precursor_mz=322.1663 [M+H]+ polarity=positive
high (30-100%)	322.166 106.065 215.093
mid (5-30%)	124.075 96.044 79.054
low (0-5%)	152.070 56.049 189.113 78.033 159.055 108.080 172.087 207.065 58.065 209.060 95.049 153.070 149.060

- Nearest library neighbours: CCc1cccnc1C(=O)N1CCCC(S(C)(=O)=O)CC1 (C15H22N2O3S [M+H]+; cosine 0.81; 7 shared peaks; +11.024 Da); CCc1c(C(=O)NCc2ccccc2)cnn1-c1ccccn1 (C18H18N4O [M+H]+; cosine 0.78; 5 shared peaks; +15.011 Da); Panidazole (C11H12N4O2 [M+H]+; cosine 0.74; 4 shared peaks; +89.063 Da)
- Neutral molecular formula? C18H19N5O
- Major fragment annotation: 215.093 C11H11N4O+, 106.065 C7H8N+, 79.054 C6H7+
- Enter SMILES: CCc1cccnc1C(=O)Nc1cccc(-c2nnc(C)n2C)c1
- Which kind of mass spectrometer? Orbitrap ID-X
- Which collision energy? merged NCE 20/45/60
